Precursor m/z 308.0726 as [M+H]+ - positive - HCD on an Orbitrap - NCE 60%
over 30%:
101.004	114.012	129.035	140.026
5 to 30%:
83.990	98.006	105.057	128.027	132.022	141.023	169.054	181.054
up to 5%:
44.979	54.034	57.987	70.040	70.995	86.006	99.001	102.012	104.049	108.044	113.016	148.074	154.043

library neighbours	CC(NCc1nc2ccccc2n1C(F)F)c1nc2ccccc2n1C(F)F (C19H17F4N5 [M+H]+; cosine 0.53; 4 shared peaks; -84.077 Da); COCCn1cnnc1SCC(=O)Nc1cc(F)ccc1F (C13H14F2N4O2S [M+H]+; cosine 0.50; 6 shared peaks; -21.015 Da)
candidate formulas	C13H14ClN5S (-1.7 ppm), C9H12F2N5O3P (+2.4 ppm), C10H11F6NO3 (+3.3 ppm); 33 CHNOPSFCl formulas within 5 ppm
formula	C13H14ClN5S
precursor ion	C13H15ClN5S+
smiles	CCn1c(CNc2ccc(Cl)cc2)nnc1SCC#N
